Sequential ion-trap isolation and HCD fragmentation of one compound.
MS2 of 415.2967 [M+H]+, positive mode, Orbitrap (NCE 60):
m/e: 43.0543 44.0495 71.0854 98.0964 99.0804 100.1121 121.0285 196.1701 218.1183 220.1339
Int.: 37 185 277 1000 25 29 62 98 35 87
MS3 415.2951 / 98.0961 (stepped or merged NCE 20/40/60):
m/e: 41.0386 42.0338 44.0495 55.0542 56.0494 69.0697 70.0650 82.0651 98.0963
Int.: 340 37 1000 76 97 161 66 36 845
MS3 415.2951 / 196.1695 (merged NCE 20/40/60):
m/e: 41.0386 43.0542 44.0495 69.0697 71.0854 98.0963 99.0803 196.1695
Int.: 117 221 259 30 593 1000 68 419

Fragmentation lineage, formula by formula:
C25H39N2O3+, minus C19H27NO3 gives C6H12N+
C25H39N2O3+, minus C13H17NO2 gives C12H22NO+
Formula	C25H38N2O3
Smiles	CCC(CC)C(=O)N1CCCC(COc2ccc(C(=O)N3CCC(C)CC3)cc2)C1
Name	2-ETHYL-1-(3-{[4-(4-METHYLPIPERIDINE-1-CARBONYL)PHENOXY]METHYL}PIPERIDIN-1-YL)BUTAN-1-ONE
